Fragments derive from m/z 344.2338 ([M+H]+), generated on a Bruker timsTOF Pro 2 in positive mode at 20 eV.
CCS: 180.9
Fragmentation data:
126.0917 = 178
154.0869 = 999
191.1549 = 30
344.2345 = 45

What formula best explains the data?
C20H29N3O2
Determine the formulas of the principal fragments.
154.0869 C8H12NO2+; 126.0917 C7H12NO+
What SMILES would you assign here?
Cc1cccc(NC2CCN(C(=O)CN3CCCCCC3=O)CC2)c1
